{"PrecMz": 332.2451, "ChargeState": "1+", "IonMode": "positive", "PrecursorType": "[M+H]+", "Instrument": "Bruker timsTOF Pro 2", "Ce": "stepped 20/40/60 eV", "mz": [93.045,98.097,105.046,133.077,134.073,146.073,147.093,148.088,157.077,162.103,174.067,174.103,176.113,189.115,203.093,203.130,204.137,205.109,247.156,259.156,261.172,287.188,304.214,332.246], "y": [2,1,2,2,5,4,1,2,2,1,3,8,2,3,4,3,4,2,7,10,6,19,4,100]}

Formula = C18H29N5O
Smiles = CCC1CN(C(=O)c2nc(C)c(C)c(N3CCC(N(C)C)C3)n2)C1
Name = (3R)-1-[2-(3-ethylazetidine-1-carbonyl)-5,6-dimethylpyrimidin-4-yl]-N,N-dimethylpyrrolidin-3-amine
